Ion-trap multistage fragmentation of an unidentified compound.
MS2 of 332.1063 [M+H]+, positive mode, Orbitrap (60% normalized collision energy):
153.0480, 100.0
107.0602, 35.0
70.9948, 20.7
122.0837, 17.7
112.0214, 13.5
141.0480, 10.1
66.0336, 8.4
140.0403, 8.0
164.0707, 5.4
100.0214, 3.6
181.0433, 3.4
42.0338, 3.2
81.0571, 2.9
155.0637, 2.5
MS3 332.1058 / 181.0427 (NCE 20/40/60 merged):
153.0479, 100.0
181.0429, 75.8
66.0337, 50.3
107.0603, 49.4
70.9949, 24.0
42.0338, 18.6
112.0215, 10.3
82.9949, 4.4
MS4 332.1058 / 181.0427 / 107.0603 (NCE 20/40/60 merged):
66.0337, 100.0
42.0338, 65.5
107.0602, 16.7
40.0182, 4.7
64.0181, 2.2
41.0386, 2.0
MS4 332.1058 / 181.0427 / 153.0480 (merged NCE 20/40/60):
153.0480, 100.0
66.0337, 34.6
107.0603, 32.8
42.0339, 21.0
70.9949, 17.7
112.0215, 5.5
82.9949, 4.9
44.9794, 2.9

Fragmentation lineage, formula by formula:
C16H18N3O3S+, minus C8H9NO2 gives C8H9N2OS+, minus C2H2OS gives C6H7N2+
C16H18N3O3S+, minus C8H9NO2 gives C8H9N2OS+, minus CO gives C7H9N2S+
Identify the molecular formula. C16H17N3O3S. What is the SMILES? COC(=O)c1cccc(NC(=O)CSc2cc(C)nc(C)n2)c1.
